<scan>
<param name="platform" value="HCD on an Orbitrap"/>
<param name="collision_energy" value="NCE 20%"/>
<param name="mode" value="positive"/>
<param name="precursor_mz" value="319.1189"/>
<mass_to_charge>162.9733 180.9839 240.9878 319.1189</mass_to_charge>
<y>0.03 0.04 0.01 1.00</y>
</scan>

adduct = [M+H]+
formula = C18H14N4O2
